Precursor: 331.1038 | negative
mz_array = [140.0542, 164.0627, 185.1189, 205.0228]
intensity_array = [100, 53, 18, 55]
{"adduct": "[M-H]-", "neutral_mass": "332.1107", "formula": "C16H17FN4OS", "fragments": "164.0627 C8H7FN3-; 140.0542 C7H10NS-", "groups": "amide, benzene ring, imidazole, thiazole, aryl fluoride", "smiles": "Cn1c(NC(=O)c2csc(C(C)(C)C)n2)nc2cc(F)ccc21", "name": "2-tert-butyl-N-(5-fluoro-1-methyl-1H-1,3-benzodiazol-2-yl)-1,3-thiazole-4-carboxamide", "instrument": "Bruker timsTOF Pro 2", "collision_energy": "40 eV", "ccs": "260.2"}
